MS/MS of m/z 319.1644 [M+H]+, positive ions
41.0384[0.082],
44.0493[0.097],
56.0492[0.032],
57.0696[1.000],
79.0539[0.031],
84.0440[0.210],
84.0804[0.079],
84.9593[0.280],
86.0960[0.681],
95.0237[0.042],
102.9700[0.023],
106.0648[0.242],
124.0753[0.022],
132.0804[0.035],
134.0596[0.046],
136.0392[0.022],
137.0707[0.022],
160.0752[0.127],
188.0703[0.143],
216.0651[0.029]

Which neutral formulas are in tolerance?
C12H23ClN6O2 (+0.1 ppm), C13H26F3O3P (-0.1 ppm), C12H22F4N2O3 (+1.5 ppm), C17H22N2O4 (-2.6 ppm); 17 CHNOPSFCl formulas within 5 ppm
Suggest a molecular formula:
C17H22N2O4
Precursor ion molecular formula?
C17H23N2O4+
Key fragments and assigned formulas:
188.0703 C11H10NO2+, 106.0648 C7H8N+, 86.0960 C5H12N+, 84.0440 C4H6NO+, 57.0696 C4H9+
Identify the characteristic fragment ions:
57.0696 = butyl cation
Report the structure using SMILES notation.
Cc1ccc(NC(=O)C2CC(=O)N(CC(C)C)C2)cc1C(=O)O
Instrument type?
Orbitrap ID-X
CE:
60% (normalized)
